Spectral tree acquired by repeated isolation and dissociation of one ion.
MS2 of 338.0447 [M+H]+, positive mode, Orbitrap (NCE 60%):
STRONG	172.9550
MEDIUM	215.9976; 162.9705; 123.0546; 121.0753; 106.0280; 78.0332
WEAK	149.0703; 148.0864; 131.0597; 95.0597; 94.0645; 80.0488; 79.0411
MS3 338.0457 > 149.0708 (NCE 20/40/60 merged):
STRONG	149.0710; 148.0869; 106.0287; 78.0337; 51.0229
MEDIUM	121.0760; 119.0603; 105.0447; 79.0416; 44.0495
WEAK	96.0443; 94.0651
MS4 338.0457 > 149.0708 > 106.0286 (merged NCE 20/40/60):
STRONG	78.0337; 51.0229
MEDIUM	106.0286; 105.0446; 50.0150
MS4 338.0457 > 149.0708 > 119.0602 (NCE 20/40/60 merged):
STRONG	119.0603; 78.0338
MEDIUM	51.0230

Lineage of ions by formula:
C15H14Cl2N3O2+ -(C7H5Cl2NO)-> C8H9N2O+ -(C2H5N)-> C6H4NO+
C15H14Cl2N3O2+ -(C7H5Cl2NO)-> C8H9N2O+ -(CH2O)-> C7H7N2+
What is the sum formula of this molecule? C15H13Cl2N3O2. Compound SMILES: O=C(NCCNC(=O)c1ccc(Cl)c(Cl)c1)c1ccncc1.
